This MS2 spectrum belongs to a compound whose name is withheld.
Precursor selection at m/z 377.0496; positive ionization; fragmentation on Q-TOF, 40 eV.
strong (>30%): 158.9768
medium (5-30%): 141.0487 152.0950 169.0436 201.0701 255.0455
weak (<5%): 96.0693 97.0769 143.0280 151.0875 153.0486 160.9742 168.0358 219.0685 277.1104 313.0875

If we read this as [M+H]+, the neutral should be 377.0496 - 1.0073 = 376.0423 Da.
Accurate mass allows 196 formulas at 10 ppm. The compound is C15H18Cl2N2O3S (+2.1 ppm, 7 rings plus double bonds).
MS2 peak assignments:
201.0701 C8H13N2O2S+, loss of C7H6Cl2O
169.0436 C7H9N2OS+, loss of C8H10Cl2O2
158.9768 C7H5Cl2+, loss of C8H14N2O3S
152.0950 C8H12N2O+, loss of C7H7Cl2O2S
143.0280 C5H7N2OS+, loss of C10H12Cl2O2
141.0487 C6H9N2S+, loss of C9H10Cl2O3
Observed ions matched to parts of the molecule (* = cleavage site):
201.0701 *CCn1c(S(=O)(=O)C*)nc(C)c1C
158.9768 *Cc1c(Cl)cccc1Cl
152.0950 *c1nc(C)c(C)n1CCOC
Structure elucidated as c1(Cl)cccc(Cl)c1CS(=O)(=O)c1nc(C)c(C)n1CCOC; its formula is C15H18Cl2N2O3S.
